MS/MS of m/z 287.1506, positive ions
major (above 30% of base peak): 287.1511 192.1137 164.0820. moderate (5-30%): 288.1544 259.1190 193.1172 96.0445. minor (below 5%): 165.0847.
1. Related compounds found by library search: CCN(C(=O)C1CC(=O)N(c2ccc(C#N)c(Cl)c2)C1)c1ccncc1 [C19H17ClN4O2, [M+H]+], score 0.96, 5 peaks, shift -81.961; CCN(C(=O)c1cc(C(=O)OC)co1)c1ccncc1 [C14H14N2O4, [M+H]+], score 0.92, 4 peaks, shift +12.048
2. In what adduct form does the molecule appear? [M+H]+
3. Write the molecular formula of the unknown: C15H18N4O2
4. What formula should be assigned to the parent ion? C15H19N4O2+
5. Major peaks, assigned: 192.1137 C10H14N3O+, 164.0820 C8H10N3O+, 96.0445 C5H6NO+
6. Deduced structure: N1(c2cc(OCC)ncn2)CCC(Oc2ccncc2)C1
7. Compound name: 4-ethoxy-6-[3-(pyridin-4-yloxy)pyrrolidin-1-yl]pyrimidine
8. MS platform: Bruker timsTOF Pro 2
9. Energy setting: 20 eV
10. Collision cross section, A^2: 172.1
